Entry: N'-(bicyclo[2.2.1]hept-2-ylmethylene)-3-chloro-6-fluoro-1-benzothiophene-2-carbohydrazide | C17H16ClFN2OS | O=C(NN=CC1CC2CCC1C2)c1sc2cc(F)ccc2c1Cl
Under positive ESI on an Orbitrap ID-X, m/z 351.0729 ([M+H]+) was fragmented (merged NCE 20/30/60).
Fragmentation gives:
MODERATE (5 to 30%): [56.049 [C3H6N+] / 67.054 [C5H7+] / 79.054 [C6H7+] / 95.085 [C7H11+] / 105.069 [C8H9+] / 107.085 [C8H11+] / 212.957 [C9H3ClFOS+] / 229.984 [C9H6ClFNOS+] / 351.073 [C17H17ClFN2OS+]]
MAJOR (over 30%): [80.049 / 94.065 [C6H8N+] / 122.096 [C8H12N+]]
